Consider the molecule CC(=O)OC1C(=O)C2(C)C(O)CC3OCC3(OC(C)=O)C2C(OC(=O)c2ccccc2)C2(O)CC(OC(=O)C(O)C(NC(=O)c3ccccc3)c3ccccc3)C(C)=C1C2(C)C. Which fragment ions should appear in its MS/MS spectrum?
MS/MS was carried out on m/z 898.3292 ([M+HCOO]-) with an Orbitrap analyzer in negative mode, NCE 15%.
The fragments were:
minor [below 5%] at m/z 361.1648 403.1735 266.0803 [C16H12NO3-] 284.0914 [C16H14NO4-] 238.0861 [C15H12NO2-].
moderate [5-30%] at m/z 319.1530 [C18H23O5-] 373.1640.
major [above 30% of base peak] at m/z 121.0286 [C7H5O2-] 525.2109 [C29H33O9-].
